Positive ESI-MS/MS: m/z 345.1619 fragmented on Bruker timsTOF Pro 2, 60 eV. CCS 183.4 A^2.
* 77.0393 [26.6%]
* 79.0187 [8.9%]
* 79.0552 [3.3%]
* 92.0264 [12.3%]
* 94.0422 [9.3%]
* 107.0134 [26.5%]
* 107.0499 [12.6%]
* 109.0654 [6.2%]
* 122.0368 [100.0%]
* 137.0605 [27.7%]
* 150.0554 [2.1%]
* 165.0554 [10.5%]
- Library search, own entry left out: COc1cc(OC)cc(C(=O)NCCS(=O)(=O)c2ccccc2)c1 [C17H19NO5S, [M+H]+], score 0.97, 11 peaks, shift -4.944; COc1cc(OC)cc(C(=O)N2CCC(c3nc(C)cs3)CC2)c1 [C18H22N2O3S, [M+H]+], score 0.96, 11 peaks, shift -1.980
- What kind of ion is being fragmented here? [M+H]+
- Molecular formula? C19H21FN2O3
- In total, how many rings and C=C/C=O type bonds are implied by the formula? 10
- Structure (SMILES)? O(C)c1cc(OC)cc(C(=O)N2CCNCC2c2cccc(F)c2)c1
